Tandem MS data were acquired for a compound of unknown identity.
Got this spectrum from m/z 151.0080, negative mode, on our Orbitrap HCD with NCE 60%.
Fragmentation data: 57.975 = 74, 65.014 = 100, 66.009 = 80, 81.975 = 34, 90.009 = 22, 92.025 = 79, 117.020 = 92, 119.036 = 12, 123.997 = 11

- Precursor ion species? [M-H]-
- Candidate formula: C5H4N4S
- Connectivity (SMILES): Sc1ncnc2nc[nH]c12
- Give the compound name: mercaptopurine
